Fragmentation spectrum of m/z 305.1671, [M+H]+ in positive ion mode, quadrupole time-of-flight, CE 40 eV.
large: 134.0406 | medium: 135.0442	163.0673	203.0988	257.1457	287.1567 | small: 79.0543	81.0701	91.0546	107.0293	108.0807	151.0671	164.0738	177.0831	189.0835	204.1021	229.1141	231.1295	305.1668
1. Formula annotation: C17H21FN2O2
2. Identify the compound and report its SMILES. N#Cc1cc(F)ccc1CN1CCCC1C1COCCC1O
